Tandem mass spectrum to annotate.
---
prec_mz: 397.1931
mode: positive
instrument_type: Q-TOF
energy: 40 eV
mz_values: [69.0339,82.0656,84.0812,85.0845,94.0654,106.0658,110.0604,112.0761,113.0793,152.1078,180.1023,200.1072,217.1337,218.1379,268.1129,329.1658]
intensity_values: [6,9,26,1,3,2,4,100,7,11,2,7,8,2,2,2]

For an [M+H]+ ion, the uncharged species has mass 397.1931 - 1.0073 = 396.1858 Da.
Accurate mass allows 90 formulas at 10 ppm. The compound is C23H25FN2O3 (+2.3 ppm, 12 rings plus double bonds).
Breaking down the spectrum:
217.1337 C13H17N2O+, loss of C10H9FO2
200.1072 C13H14NO+, loss of C10H12FNO2
112.0761 C6H10NO+, loss of C17H16FNO2
110.0604 C6H8NO+, loss of C17H18FNO2
84.0812 C5H10N+, loss of C18H16FNO3; tetrahydropyridinium (piperidine type)
82.0656 C5H8N+, loss of C18H18FNO3
69.0339 C4H5O+, loss of C19H21FN2O2
Each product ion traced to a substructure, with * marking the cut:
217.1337 *Cc1cccc(NC(=O)C2CCN(*)CC2)c1
200.1072 *Nc1cccc(COc2cccc(*)c2)c1
84.0812 *C1CCN(*)CC1
82.0656 *C1CCN(*)CC1
The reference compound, c1ccc(F)cc1OCc1cccc(NC(=O)C2CCN(C(=O)C3CC3)CC2)c1, has the formula C23H25FN2O3.
